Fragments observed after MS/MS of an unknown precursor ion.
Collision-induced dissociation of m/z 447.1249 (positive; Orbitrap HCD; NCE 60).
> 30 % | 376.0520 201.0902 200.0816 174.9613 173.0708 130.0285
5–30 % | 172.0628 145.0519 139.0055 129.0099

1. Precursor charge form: [M+H]+
2. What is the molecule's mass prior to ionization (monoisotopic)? 446.1179
3. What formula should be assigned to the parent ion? C21H24ClN4O3S+
4. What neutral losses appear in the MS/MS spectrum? C4H9N (pyrrolidine) to 376.0520
5. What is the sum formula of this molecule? C21H23ClN4O3S
6. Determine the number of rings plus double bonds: 12
7. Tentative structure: O=c1c2ccccc2c(CNS(=O)(=O)c2cccc(Cl)c2)nn1CCN1CCCC1
